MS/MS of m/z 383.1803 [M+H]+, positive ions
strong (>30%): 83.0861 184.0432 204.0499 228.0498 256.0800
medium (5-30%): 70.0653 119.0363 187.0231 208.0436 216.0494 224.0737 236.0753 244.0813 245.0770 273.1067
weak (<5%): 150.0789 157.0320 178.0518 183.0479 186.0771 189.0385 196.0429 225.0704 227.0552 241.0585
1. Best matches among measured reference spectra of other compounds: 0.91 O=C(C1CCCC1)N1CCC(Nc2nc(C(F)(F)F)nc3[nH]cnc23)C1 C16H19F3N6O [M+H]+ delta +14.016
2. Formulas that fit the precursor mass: C17H21F3N6O (+0.3 ppm), C17H32FO4PS (-3.3 ppm), C20H20F2N6 (+3.3 ppm); 88 CHNOPSFCl formulas within 10 ppm
3. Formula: C17H21F3N6O
4. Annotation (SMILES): C(=O)(C1CCCCC1)N1CCC(Nc2nc(C(F)(F)F)nc3[nH]cnc23)C1
5. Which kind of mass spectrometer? Bruker timsTOF Pro 2
6. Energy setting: 60 eV
7. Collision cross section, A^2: 183.6
